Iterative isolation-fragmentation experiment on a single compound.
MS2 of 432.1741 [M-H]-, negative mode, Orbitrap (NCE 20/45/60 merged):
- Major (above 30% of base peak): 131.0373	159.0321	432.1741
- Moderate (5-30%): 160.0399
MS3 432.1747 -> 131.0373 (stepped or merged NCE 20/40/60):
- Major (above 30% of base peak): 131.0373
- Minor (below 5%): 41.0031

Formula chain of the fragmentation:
C25H26N3O2S- -(C17H21N2OS)-> C8H5NO-
formula	C25H27N3O2S
smiles	O=c1ccc2ccc(OCCCCN3CCN(c4cccc5sccc45)CC3)cc2[nH]1
name	Brexpiprazole
